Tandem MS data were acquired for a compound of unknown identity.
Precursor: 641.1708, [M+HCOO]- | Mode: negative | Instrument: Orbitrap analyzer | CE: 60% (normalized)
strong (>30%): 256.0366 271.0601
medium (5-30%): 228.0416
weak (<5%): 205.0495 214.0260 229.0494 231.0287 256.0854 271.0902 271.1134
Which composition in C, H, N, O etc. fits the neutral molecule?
C27H32O15
Proposed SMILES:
c1c(OC)cc2cc(O)c3c(=O)cc(C)oc3c2c1OC1OC(COC2OC(CO)C(O)C(O)C2O)C(O)C(O)C1O
So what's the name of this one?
Isorubrofusarin-6-O-|A-gentiobioside
Which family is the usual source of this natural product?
Fabaceae
